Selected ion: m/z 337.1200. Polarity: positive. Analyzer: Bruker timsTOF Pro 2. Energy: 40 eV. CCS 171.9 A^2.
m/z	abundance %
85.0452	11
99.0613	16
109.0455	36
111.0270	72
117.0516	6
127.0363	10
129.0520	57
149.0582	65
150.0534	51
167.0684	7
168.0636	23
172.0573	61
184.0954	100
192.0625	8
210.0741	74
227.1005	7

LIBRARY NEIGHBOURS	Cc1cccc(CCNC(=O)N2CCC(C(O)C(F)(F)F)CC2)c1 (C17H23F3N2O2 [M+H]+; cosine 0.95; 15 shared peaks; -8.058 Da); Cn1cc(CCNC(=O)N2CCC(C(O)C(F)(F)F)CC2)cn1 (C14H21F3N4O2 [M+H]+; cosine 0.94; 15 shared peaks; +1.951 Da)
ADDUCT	[M+H]+
FORMULA	C14H19F3N2O2S
FRAGMENTS	210.0741 C8H11F3NO2+, 184.0954 C7H13F3NO+, 149.0582 C7H8F3+
RDBE	5
GROUPS	alcohol; urea; piperidine; thiophene; trifluoromethyl
SMILES	O=C(NCCc1cccs1)N1CCC(C(O)C(F)(F)F)CC1
